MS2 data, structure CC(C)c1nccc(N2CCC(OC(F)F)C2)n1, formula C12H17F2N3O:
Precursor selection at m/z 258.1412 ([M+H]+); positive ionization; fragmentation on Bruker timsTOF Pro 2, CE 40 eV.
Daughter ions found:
94.0656 9
114.0718 3
121.0765 8
148.0873 5
150.1028 83
162.0728 4
162.1039 2
163.1136 6
174.1030 6
175.1103 8
176.1180 7
189.0838 5
190.1342 100
242.1101 19
258.1414 29
